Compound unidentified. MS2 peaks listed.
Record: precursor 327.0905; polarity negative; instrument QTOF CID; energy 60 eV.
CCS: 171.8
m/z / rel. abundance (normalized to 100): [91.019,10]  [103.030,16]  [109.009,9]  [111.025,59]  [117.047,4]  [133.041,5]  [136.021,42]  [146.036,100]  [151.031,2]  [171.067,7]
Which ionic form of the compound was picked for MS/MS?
[M-H]-
Formula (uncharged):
C16H13FN4O3
Which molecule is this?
5-fluoro-2-hydroxy-N-{2-[5-(pyridin-2-yl)-1,2,4-oxadiazol-3-yl]ethyl}benzamide
Predicted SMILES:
O=C(NCCc1noc(-c2ccccn2)n1)c1cc(F)ccc1O
